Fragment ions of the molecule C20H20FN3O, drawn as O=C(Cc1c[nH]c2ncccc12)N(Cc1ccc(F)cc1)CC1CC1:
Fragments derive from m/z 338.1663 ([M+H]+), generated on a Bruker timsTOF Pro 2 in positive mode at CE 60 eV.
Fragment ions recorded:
intense [> 30 %]: 131.061 [C8H7N2+] | moderate [5–30 %]: 104.050 [C7H6N+]	109.045 [C7H6F+]	159.055 [C9H7N2O+] | faint [≤ 5 %]: 83.029
Ion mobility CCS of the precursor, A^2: 185.3
